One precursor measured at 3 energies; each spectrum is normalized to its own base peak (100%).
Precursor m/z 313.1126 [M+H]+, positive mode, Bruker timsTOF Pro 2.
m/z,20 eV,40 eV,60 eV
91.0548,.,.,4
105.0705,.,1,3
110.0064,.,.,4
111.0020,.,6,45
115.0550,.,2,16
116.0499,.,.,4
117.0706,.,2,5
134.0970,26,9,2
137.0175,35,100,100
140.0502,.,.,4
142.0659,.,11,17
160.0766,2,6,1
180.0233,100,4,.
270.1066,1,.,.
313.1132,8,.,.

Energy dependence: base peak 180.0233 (C7H6N3OS+) at low CE -> 137.0175 (C6H5N2S+) at high CE.
Formula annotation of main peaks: 180.0233 C7H6N3OS+, 142.0659 C10H8N+, 137.0175 C6H5N2S+, 134.0970 C9H12N+, 115.0550 C9H7+
Provide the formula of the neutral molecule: C16H16N4OS
Predicted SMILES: O=C(NCc1cn2ccsc2n1)N1CCc2ccccc2C1
